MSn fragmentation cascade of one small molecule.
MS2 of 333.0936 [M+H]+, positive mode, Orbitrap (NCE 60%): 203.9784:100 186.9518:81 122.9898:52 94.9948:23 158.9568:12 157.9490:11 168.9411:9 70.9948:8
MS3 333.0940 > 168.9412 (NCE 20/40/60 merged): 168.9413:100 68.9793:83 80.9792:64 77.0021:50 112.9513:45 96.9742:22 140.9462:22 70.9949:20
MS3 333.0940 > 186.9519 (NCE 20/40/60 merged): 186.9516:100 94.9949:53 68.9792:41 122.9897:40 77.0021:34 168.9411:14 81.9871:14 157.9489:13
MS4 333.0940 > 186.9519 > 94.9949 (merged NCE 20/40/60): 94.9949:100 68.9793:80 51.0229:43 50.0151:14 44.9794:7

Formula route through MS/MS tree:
C13H21N2O4S2+ -(C7H20N2O2)-> C6HO2S2+
C13H21N2O4S2+ -(C7H18N2O)-> C6H3O3S2+ -(CO3S)-> C5H3S+
Q: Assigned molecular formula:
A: C13H20N2O4S2
Q: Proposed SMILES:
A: C1OCCCC1CN(C)C(=O)c1sc(S(N)(=O)=O)cc1C
